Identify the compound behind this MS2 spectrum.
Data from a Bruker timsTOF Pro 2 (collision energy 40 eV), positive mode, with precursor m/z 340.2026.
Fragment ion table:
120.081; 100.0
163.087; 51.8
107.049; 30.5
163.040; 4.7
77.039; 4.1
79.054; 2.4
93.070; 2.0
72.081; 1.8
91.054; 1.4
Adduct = [M+H]+
Formula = C20H25N3O2
Groups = urea; benzene ring; pyridine
Smiles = Cc1ccc(CNC(=O)N2Cc3ccccc3OC(C)(C)C2)nc1C
